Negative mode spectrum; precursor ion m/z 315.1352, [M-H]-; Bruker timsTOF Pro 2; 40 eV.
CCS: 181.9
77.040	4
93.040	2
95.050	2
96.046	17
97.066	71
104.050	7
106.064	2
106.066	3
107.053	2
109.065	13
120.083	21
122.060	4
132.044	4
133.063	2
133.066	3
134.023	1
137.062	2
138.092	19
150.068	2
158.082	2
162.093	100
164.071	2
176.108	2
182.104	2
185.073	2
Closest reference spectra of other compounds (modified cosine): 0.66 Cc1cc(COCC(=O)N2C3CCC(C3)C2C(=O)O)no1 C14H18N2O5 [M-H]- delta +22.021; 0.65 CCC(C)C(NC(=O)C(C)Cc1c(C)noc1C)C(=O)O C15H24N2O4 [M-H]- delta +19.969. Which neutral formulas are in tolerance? C9H22ClFN6O3 (-0.4 ppm), C17H20N2O4 (+0.5 ppm), C10H25FN4O2S2 (+6.9 ppm); 47 CHNOPSFCl formulas within 10 ppm. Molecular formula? C17H20N2O4. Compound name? 3-({2-[(3,5-dimethyl-1,2-oxazol-4-yl)methyl]propanamido}methyl)benzoic acid. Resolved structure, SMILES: Cc1noc(C)c1CC(C)C(=O)NCc1cccc(C(=O)O)c1.
